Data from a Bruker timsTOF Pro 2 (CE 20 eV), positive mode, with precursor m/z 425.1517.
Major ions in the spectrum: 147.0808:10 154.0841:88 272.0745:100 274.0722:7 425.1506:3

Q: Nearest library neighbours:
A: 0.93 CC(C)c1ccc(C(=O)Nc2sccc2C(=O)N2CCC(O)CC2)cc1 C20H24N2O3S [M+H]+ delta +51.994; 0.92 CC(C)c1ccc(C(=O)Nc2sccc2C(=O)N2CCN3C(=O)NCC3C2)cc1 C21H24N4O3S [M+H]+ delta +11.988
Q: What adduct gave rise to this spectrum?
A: [M+H]+
Q: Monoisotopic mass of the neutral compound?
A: 424.1432
Q: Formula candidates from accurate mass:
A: C27H16N6 (+1.8 ppm), C15H22F6N2O5 (+2.7 ppm), C21H23F3N2O2S (+2.8 ppm); 221 CHNOPSFCl formulas within 10 ppm
Q: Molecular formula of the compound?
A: C21H23F3N2O2S
Q: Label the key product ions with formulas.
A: 272.0745 C15H14NO2S+; 154.0841 C6H11F3N+; 147.0808 C10H11O+
Q: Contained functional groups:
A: amide; benzene ring; piperidine; thiophene; trifluoromethyl
Q: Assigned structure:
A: CC(C)c1ccc(C(=O)Nc2sccc2C(=O)N2CCCC(C(F)(F)F)C2)cc1
